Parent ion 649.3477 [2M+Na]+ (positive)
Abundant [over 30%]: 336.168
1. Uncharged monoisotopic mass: 313.1790
2. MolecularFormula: C18H23N3O2
3. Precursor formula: C36H46N6NaO4+
4. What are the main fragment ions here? 336.168 C18H23N3NaO2+
5. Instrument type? Bruker timsTOF Pro 2
6. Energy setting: 40 eV
7. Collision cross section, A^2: 263.3
